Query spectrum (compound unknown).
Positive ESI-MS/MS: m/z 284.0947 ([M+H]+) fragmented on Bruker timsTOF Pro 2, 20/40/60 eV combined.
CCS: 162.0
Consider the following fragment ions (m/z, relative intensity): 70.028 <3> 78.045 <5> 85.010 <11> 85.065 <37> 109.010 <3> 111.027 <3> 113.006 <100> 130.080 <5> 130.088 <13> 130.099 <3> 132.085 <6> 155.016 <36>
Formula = C13H17NO4S
Groups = carboxylic acid, amide, thiophene
Smiles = OC(=O)CC(NC(=O)C1CCCCO1)c1cccs1
